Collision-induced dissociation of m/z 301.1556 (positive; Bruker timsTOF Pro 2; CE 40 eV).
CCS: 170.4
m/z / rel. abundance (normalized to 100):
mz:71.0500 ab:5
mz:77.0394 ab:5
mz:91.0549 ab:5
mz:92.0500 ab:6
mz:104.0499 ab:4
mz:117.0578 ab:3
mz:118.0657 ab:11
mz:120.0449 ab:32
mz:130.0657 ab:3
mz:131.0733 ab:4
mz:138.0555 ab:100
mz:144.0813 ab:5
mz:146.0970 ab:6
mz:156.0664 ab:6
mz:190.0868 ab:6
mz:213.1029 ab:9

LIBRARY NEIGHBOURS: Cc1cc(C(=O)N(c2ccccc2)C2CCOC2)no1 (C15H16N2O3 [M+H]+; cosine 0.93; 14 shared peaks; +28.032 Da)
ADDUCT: [M+H]+
FORMULA: C17H20N2O3
FRAGMENTS: 138.0555 C7H8NO2+; 120.0449 C7H6NO+; 118.0657 C8H8N+
GROUPS: amide; benzene ring
SMILES: CC(C)c1cc(C(=O)N(c2ccccc2)C2CCOC2)no1
